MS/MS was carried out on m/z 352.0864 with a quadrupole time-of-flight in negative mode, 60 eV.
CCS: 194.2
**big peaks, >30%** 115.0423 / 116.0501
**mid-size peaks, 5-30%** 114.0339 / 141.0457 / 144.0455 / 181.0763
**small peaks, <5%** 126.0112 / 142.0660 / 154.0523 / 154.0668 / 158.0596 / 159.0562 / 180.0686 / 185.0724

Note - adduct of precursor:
[M-H]-
Anyone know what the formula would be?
C19H16ClN3O2
Structure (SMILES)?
O=C(NC1CCN(c2cccc(Cl)c2)C1=O)c1ccc2cc[nH]c2c1
